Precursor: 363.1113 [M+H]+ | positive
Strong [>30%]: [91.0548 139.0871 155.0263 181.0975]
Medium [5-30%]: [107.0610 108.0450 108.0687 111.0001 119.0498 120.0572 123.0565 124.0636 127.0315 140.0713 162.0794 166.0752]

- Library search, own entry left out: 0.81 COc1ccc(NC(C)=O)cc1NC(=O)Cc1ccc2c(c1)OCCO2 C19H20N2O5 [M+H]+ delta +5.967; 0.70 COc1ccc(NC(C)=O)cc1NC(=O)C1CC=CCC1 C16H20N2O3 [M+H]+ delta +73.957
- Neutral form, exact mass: 362.1033
- Which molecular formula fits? C18H19ClN2O4
- Structure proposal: c1(OC)ccc(NC(C)=O)cc1NC(=O)C(C)Oc1cccc(Cl)c1
- MS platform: Bruker timsTOF Pro 2
- CE: 40 eV
- CCS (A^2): 188.8
